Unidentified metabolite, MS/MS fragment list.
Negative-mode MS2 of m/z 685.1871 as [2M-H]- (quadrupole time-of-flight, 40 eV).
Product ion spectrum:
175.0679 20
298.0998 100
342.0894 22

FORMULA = C17H14FN3O4
SMILES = Cc1c(C(=O)NCc2ccc(C(=O)O)o2)cnn1-c1ccc(F)cc1
